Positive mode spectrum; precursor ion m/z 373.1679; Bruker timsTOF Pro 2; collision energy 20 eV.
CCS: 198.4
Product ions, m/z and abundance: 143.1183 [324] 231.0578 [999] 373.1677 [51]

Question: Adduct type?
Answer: [M+H]+
Question: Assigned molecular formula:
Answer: C19H21FN4O3
Question: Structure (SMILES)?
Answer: O=C(Nc1ccc(Oc2cccc(F)c2)nc1)N1CCN2CCOCC2C1
Question: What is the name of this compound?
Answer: N-[6-(3-fluorophenoxy)pyridin-3-yl]-octahydropyrazino[2,1-c][1,4]oxazine-8-carboxamide
